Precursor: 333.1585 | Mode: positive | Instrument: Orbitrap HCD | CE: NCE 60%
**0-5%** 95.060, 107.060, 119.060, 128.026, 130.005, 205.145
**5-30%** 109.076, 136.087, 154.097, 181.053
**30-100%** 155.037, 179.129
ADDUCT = [M+H]+
FORMULA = C16H21ClN6
SMILES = Cc1cc(N(C)C)nc(N2CCN(c3ccc(Cl)cn3)CC2)n1
